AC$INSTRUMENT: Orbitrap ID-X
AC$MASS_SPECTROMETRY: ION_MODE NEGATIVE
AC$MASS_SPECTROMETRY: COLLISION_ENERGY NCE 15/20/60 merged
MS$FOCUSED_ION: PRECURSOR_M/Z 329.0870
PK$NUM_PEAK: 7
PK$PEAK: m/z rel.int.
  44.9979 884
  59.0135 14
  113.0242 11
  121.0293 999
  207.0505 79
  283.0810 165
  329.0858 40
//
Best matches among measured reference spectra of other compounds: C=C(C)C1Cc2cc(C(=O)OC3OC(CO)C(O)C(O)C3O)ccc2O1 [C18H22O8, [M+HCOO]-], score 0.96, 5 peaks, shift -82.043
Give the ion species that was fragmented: [M+HCOO]-
Possible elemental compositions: C11H18F2O4S (-2.1 ppm), C13H16O7 (-2.8 ppm), C9H18ClFN4OS (+5.0 ppm); 17 CHNOPSFCl formulas within 5 ppm
Assigned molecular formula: C13H16O7
What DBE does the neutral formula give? 6
Class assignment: Carbohydrates and carbohydrate conjugates
Biosynthetic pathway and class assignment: Shikimates and Phenylpropanoids; Phenolic acids (C6-C1); Simple phenolic acids
SMILES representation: C1(OC(=O)c2ccccc2)OC(CO)C(O)C(O)C1O
Name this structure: periplanetin
Family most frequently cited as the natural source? Rosaceae
